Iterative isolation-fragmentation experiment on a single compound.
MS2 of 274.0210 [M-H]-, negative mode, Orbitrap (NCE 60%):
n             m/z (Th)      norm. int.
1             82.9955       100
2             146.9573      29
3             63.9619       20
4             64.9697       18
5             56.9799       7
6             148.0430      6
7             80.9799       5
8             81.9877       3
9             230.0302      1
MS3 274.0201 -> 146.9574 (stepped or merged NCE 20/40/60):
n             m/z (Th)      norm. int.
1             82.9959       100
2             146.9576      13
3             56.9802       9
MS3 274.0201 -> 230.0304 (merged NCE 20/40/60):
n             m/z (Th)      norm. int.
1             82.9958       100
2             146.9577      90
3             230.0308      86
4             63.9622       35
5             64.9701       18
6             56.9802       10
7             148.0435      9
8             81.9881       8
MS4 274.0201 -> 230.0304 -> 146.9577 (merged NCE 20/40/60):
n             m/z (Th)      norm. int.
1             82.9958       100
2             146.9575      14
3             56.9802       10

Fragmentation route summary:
C10H12NO4S2- -(C6H9NO2)-> C4H3O2S2-
C10H12NO4S2- -(CO2)-> C9H12NO2S2- -(C5H9N)-> C4H3O2S2-
{"formula": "C10H13NO4S2", "smiles": "O=C(O)c1cc(S(=O)(=O)N2CCCCC2)cs1"}
